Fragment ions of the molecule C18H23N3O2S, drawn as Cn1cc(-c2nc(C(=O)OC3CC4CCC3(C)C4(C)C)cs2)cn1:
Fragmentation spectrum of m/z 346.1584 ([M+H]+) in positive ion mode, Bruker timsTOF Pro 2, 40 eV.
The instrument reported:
productMz:81.0697; height:100 | productMz:192.0233; height:44 | productMz:137.1337; height:26 | productMz:95.0858; height:20 |
productMz:79.0543; height:3 | productMz:168.0834; height:3 | productMz:194.0178; height:3 | productMz:210.0340; height:2 |
productMz:77.0383; height:2
Collision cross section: 273.7
